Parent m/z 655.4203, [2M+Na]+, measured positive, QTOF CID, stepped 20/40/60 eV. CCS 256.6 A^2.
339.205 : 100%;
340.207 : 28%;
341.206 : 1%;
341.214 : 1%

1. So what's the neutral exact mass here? 316.2151
2. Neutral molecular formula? C19H28N2O2
